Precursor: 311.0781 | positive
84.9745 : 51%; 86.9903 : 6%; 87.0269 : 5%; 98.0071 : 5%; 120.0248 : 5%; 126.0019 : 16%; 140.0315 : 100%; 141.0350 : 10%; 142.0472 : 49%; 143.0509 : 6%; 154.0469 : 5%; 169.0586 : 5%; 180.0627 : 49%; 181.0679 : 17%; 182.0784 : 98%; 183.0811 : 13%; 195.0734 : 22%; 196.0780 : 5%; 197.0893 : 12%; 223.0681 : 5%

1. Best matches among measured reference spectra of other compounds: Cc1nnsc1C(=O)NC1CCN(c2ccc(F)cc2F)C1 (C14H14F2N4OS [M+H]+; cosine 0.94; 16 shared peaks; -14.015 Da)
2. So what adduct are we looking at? [M+H]+
3. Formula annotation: C13H12F2N4OS
4. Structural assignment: O=C(NC1CCN(c2c(F)cccc2F)C1)c1csnn1
5. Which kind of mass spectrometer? Bruker timsTOF Pro 2
6. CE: 40 eV
7. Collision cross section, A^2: 163.2
